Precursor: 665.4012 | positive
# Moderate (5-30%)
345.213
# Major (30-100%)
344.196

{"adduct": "[2M+Na]+", "neutral_mass": "321.2052", "formula": "C17H27N3O3", "instrument": "Bruker timsTOF Pro 2", "collision_energy": "20 eV", "ccs": "266.0"}
